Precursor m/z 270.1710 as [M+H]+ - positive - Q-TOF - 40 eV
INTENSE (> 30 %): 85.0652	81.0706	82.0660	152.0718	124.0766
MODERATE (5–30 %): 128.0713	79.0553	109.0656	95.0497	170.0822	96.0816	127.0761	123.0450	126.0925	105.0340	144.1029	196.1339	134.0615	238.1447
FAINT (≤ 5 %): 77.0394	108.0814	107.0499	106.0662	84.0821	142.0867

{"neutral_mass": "269.1627", "precursor_ion": "C14H24NO4+", "fragments": "152.0718 C8H10NO2+; 124.0766 C7H10NO+; 85.0652 C5H9O+; 82.0660 C5H8N+; 81.0706 C6H9+", "formula": "C14H23NO4", "rdbe": "4", "groups": "carboxylic acid; amide; methoxy; piperidine", "smiles": "COC1(CC(=O)N2CCC(CC(=O)O)CC2)CCC1"}
